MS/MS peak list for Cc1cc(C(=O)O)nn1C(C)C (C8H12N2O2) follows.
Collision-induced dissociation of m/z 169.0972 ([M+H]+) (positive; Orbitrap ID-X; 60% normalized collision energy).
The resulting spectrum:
m/z & Relative \\
41.038 & 14 \\
42.034 & 5 \\
43.054 & 10 \\
53.002 & 6 \\
53.038 & 40 \\
54.034 & 33 \\
56.049 & 9 \\
82.065 & 6 \\
83.060 & 5 \\
109.039 & 100 \\
123.091 & 11 \\
127.050 & 74 \\
